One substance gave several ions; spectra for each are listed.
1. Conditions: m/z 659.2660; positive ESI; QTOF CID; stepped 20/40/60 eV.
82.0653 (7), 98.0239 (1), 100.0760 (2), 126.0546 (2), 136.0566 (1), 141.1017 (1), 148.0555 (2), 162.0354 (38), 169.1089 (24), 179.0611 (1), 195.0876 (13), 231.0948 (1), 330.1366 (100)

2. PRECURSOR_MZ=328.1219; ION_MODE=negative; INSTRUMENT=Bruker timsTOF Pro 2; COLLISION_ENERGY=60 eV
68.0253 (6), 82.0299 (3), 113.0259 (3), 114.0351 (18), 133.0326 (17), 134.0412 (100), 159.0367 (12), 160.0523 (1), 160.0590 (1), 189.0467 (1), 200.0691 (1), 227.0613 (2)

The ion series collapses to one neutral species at 329.1294 from 659.2660 as [2M+H]+, 329.1292 from 328.1219 as [M-H]-.
Formula: C16H16FN5O2
Fragments: from the [M-H]- precursor, 159.0367 C9H4FN2-, 134.0412 C8H5FN-, 133.0326 C8H4FN-, 114.0351 C8H4N-, 68.0253 C2H2N3-
Name: 1-(4-fluoro-1H-indole-2-carbonyl)-3-[(1H-1,2,3-triazol-1-yl)methyl]pyrrolidin-3-ol
Smiles: O=C(c1cc2c(F)cccc2[nH]1)N1CCC(O)(Cn2ccnn2)C1
